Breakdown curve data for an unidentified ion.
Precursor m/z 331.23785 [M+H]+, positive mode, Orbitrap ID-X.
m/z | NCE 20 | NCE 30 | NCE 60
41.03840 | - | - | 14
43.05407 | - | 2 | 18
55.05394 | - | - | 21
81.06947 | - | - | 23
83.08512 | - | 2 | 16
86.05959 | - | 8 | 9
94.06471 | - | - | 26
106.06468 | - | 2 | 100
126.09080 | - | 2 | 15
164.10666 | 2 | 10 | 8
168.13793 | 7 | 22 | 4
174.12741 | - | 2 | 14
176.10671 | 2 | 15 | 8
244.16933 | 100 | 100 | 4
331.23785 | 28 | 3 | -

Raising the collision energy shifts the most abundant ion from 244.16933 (C16H22NO+) to 106.06468 (C7H8N+).
FORMULA	C20H30N2O2
SMILES	c1cc(NC(=O)C(C)C)ccc1C1(C(=O)NC(C)C)CCCCC1
